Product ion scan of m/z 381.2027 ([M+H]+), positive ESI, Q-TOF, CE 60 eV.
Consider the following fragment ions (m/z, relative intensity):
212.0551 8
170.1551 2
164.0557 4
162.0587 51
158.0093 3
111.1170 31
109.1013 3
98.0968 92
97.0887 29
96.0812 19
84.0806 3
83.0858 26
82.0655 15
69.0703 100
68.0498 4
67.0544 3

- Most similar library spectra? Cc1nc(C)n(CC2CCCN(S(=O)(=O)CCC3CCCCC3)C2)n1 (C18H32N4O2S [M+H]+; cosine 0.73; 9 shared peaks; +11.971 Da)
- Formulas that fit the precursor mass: C11H26FN10O2P (-2.0 ppm), C17H30F2N2O3S (+2.4 ppm), C18H37O2PS2 (-4.8 ppm), C15H30ClFN6S (+7.6 ppm), C12H29ClN10S (-8.3 ppm); 63 CHNOPSFCl formulas within 10 ppm
- Elemental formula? C17H30F2N2O3S
- Give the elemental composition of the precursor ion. C17H31F2N2O3S+
- Which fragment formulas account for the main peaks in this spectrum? 162.0587 C6H12NO2S+, 111.1170 C8H15+, 98.0968 C6H12N+, 97.0887 C6H11N+, 96.0812 C6H10N+, 83.0858 C6H11+, 82.0655 C5H8N+, 69.0703 C5H9+
- Structure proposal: CC1(C)CCCCC1CC(=O)NCC1CCN(S(=O)(=O)C(F)F)CC1
